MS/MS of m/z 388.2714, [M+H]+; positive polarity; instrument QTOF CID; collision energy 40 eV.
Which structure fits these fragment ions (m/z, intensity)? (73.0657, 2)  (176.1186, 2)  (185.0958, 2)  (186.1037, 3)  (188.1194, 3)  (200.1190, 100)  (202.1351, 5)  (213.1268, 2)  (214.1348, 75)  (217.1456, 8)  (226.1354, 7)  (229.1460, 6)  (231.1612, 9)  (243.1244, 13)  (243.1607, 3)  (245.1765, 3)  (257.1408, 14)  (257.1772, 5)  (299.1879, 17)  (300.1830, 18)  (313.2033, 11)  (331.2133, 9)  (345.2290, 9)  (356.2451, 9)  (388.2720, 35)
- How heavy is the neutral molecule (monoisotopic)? 387.2634
- Dominant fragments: 300.1830 C16H22N5O+; 214.1348 C13H16N3+; 200.1190 C12H14N3+
- Write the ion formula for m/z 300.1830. C16H22N5O+
- Composition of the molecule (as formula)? C21H33N5O2
- Annotation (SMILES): COC(C)(C)CC(=O)N1CC2(CN(C)CC2c2ccnc(N3CCCC3)n2)C1
